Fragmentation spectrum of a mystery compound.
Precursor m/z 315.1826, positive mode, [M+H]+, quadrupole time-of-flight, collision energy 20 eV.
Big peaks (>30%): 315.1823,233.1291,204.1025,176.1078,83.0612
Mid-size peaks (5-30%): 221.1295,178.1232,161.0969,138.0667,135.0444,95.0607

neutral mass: 314.1743
precursor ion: C17H23N4O2+
fragments: 233.1291 C13H17N2O2+, 204.1025 C12H14NO2+, 83.0612 C4H7N2+
formula: C17H22N4O2
rdbe: 9
groups: methoxy, urea, benzene ring, pyrrolidine, pyrazole
smiles: COc1ccc(C2CCN(C(=O)NCc3c[nH]nc3C)C2)cc1
name: 3-(4-methoxyphenyl)-N-[(3-methyl-1H-pyrazol-4-yl)methyl]pyrrolidine-1-carboxamide
